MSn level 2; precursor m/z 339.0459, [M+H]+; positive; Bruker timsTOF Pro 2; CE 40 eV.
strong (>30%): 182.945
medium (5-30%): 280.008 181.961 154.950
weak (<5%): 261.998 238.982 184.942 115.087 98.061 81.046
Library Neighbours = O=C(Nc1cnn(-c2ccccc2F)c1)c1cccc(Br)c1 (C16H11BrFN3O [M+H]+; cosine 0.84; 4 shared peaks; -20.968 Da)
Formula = C13H15BrN4O2
Groups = amide; secondary amine; benzene ring; aryl bromide
Name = 3-({[5-(3-bromophenyl)-1,2,4-oxadiazol-3-yl]methyl}amino)butanamide
Smiles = CC(CC(N)=O)NCc1noc(-c2cccc(Br)c2)n1
